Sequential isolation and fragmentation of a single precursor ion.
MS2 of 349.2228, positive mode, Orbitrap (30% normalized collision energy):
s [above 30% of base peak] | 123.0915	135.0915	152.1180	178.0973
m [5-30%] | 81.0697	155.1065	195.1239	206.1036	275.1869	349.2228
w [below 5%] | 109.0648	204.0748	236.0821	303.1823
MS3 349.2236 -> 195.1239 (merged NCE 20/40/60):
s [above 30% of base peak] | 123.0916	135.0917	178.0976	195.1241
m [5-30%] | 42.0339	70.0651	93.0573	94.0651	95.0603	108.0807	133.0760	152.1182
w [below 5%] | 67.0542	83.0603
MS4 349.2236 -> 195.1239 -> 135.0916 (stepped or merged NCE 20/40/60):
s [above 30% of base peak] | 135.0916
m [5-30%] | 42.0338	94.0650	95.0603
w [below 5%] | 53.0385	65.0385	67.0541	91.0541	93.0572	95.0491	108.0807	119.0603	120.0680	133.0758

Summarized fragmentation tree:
C18H29N4O3+ -(C9H14O2)-> C9H15N4O+ -(CH4N2O)-> C8H11N2+
{"adduct": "[M+H]+", "formula": "C18H28N4O3", "smiles": "CCOC(=O)C1CCC(NC(=O)N2CCC(c3cnn(C)c3)C2)CC1"}
